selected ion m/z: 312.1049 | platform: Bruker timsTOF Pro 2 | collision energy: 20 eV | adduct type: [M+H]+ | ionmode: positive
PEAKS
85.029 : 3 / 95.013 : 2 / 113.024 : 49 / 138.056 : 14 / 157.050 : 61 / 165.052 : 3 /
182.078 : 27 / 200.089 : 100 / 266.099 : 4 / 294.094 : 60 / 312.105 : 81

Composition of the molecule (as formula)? C15H15F2NO4. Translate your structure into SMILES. O=C(O)C1CC1C(=O)N1CCOC(c2ccc(F)c(F)c2)C1.
